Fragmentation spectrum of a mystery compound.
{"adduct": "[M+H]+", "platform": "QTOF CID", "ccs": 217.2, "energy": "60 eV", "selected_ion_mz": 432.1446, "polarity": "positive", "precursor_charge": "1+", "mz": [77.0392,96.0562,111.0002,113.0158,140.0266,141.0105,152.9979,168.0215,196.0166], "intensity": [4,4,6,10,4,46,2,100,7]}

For [M+H]+ the neutral molecule weighs 432.1446 - 1.0073 = 431.1373.
Taking C20H22ClN5O4 from the 191 candidates at 10 ppm (+3.0 ppm error, RDBE 12).
Observed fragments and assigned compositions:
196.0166 C9H7ClNO2+, loss of C11H16N4O2
168.0215 C8H7ClNO+, loss of C12H16N4O3
141.0105 C7H6ClO+, loss of C13H17N5O3
113.0158 C6H6Cl+, loss of C14H17N5O4
111.0002 C6H4Cl+, loss of C14H19N5O4
96.0562 C4H6N3+, loss of C16H17ClN2O4
77.0392 C6H5+, loss of C14H18ClN5O4; phenyl
Pieces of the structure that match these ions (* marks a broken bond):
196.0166 *CN1C(=O)COc2ccc(Cl)cc21
141.0105 *COc1ccc(Cl)cc1*
113.0158 *c1ccc(Cl)cc1*
111.0002 *c1ccc(Cl)cc1*
Answer: C20H22ClN5O4, O=C(CN1C(=O)COc2ccc(Cl)cc21)Nc1cnn(CC(=O)NC2CCCC2)c1
